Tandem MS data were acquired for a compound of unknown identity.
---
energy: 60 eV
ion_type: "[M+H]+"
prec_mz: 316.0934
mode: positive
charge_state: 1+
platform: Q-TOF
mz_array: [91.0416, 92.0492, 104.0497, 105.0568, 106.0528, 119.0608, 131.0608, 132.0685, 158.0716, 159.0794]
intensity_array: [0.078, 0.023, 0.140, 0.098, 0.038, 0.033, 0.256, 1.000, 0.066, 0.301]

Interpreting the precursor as [M+H]+ gives M = 316.0934 - 1.0073, i.e. 315.0861 Da.
Formula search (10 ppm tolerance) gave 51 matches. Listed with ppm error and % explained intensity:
C16H17N3S2 -0.8 ppm, 100%
C11H9F4N7 +1.8 ppm, 100%
C15H13N3O5 +1.9 ppm, 100%
C13H15F2N3O2S +2.6 ppm, 100%
Tied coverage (C13H15F2N3O2S / C16H17N3S2). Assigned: C13H15F2N3O2S | +2.6 ppm | RDBE 7
Working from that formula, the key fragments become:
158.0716 C9H8N3+, loss of C4H8F2O2S
91.0416 C6H5N+, loss of C7H11F2N2O2S
The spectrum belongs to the C13H15F2N3O2S compound CC(F)(F)CCS(=O)(=O)Nc1cccc(-n2ccnc2)c1.
